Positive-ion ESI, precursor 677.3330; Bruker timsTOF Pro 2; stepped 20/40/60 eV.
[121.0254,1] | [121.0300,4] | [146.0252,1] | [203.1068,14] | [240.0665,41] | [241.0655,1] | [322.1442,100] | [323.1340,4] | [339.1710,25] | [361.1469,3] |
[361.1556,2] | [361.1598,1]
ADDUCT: [2M+H]+
NEUTRAL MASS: 338.1630
FORMULA: C20H22N2O3
FRAGMENTS: 339.1710 C20H23N2O3+, 322.1442 C20H20NO3+, 240.0665 C14H10NO3+, 203.1068 C13H15O2+, 121.0300 C7H5O2+
NAME: 2-[3-(cyclohexyloxy)benzamido]benzamide
SMILES: NC(=O)c1ccccc1NC(=O)c1cccc(OC2CCCCC2)c1
